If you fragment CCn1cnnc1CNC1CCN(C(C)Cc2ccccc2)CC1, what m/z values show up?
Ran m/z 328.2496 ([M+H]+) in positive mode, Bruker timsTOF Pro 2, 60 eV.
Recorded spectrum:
strong (>30%): 91.0550 [C7H7+]
medium (5-30%): 70.0409 [C2H4N3+] 98.0716 [C4H8N3+]
weak (<5%): 119.0859 [C9H11+]
Ion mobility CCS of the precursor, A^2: 178.8
